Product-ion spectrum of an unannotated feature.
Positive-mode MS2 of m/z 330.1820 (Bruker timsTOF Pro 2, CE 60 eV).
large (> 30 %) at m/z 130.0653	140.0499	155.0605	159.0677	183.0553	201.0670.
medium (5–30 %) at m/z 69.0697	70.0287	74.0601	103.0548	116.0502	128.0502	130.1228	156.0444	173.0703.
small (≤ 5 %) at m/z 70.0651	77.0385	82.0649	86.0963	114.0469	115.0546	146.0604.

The [M+H]+ assignment implies a neutral mass of 330.1820 - 1.0073 = 329.1747 Da.
Formula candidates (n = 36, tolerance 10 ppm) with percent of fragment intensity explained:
C18H23N3O3 +2.4 ppm, 100%
C16H20FN7 -5.2 ppm, 92%
C23H23NO -9.8 ppm, 70%
Result: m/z 201.0670 explained (C11H9N2O2+, C18H23N3O3); not explained (C16H20FN7).
Result: C18H23N3O3 explains the most MS/MS signal at +2.4 ppm, RDBE 9.
Reading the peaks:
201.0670 C11H9N2O2+, loss of C7H15NO
183.0553 C11H7N2O+, loss of C7H17NO2
159.0677 C10H9NO+, loss of C8H15N2O2
155.0605 C10H7N2+, loss of C8H17NO3
140.0499 C10H6N+, loss of C8H18N2O3
130.0653 C9H8N+, loss of C9H16N2O3
128.0502 C9H6N+, loss of C9H18N2O3
Substructure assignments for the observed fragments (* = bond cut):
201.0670 *C(=O)NCc1cc(=O)[nH]c2ccccc12
159.0677 *Cc1cc(=O)[nH]c2ccccc12
Identified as N-[(2-oxo-1,2-dihydroquinolin-4-yl)methyl]-2-propylmorpholine-4-carboxamide (C18H23N3O3); SMILES: CCCC1CN(C(=O)NCc2cc(=O)[nH]c3ccccc23)CCO1
